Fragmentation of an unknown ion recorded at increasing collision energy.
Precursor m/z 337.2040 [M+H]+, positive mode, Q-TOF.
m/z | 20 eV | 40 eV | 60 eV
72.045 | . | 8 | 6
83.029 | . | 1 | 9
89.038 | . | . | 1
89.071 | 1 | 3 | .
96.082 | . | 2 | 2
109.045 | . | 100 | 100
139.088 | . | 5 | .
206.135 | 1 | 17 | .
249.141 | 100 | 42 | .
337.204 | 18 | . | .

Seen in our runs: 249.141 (C14H18FN2O+) tops the low-energy scan, 109.045 (C7H6F+) tops the high-energy scan.
Q: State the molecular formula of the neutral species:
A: C17H25FN4O2
Q: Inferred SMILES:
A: NC(=O)CCNC(=O)NCC1CCN(Cc2ccccc2F)CC1
Q: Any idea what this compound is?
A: 3-{[({1-[(2-fluorophenyl)methyl]piperidin-4-yl}methyl)carbamoyl]amino}propanamide
